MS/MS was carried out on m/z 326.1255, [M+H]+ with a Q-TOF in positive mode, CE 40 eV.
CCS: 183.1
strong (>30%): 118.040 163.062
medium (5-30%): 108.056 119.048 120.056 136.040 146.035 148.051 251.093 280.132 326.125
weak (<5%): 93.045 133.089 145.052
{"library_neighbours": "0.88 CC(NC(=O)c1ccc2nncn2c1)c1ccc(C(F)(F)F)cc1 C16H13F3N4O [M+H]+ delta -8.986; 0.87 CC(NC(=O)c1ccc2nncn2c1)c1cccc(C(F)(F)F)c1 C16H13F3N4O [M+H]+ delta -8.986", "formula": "C16H15N5O3", "fragments": "280.132 C16H16N4O+; 251.093 C14H11N4O+; 163.062 C7H7N4O+; 148.051 C7H6N3O+; 146.035 C7H4N3O+; 136.040 C7H6NO2+; 120.056 C6H6N3+; 118.040 C6H4N3+", "neutral_losses": "NO2 (a nitro radical) to 280.132", "smiles": "CCC(NC(=O)c1ccc2nncn2c1)c1cccc([N+](=O)[O-])c1"}
